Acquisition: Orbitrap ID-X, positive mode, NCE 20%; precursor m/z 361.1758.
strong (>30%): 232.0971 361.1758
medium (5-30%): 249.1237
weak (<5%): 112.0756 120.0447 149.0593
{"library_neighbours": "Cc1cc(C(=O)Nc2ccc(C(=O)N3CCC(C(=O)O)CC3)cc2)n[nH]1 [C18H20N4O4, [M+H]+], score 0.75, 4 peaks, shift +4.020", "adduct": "[M+H]+", "neutral_mass": "360.1685", "formula": "C19H24N2O5", "name": "1-[4-(oxane-3-amido)benzoyl]piperidine-4-carboxylic acid", "smiles": "c1(NC(=O)C2CCCOC2)ccc(C(=O)N2CCC(C(=O)O)CC2)cc1"}
